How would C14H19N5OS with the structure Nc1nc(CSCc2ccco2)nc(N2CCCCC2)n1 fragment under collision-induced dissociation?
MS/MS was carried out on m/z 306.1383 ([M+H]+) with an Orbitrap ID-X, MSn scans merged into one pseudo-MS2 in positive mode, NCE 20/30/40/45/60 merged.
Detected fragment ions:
306.139 59
224.097 8
193.133 2
81.034 100
53.039 13
